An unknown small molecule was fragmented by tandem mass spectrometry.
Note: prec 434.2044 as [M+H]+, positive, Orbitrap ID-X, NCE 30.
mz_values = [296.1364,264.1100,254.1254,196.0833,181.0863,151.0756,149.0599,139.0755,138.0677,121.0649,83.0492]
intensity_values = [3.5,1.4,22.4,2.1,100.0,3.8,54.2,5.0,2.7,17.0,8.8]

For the [M+H]+ case the neutral comes to 434.2044 - 1.0073 = 433.1971 Da.
Even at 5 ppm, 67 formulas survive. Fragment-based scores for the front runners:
C17H28FN5O7 -0.4 ppm, 99%
C18H32N3O7P -1.5 ppm, 99%
C20H27N5O6 +2.3 ppm, 100%
C18H29F2N5O3S +2.8 ppm, 100%
Candidate C20H27N5O6 preferred (+2.3 ppm, RDBE 10); candidates such as C18H29F2N5O3S achieve the same coverage only with more heteroatom kinds.
Product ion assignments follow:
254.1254 C10H16N5O3+, loss of C10H12O3
181.0863 C10H13O3+, loss of C10H15N5O3
149.0599 C9H9O2+, loss of C11H19N5O4
139.0755 C8H11O2+, loss of C12H17N5O4
121.0649 C8H9O+, loss of C12H19N5O5
The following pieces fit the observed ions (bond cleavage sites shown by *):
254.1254 *Nc1nc2c(c(=O)n(C)c(=O)n2C)n1CCOC
181.0863 *C(CO)c1ccc(OC)c(OC)c1
139.0755 *c1ccc(OC)c(OC)c1
The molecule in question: Sdz mks 492 (C20H27N5O6), SMILES COCCn1c(NC(CO)c2ccc(OC)c(OC)c2)nc2c1c(=O)n(C)c(=O)n2C.
